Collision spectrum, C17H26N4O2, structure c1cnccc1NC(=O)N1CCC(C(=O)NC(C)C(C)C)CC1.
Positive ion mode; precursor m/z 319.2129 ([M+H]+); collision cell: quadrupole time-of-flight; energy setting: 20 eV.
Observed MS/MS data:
199.1811 (999), 121.0401 (269), 112.0763 (106)
Ion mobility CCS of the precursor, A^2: 181.4
